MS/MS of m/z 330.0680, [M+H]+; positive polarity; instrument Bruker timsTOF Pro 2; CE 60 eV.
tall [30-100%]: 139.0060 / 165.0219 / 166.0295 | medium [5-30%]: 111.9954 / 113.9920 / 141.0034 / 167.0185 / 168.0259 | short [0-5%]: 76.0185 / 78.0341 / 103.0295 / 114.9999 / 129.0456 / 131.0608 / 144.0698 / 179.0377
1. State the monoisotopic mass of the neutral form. 329.0601
2. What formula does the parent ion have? C13H17ClN3O3S+
3. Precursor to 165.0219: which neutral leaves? C5H11NO3S
4. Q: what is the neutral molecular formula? C13H16ClN3O3S
5. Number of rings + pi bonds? 7
6. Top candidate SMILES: CC(C)NC(=O)CS(=O)(=O)Cc1cn2cc(Cl)ccc2n1
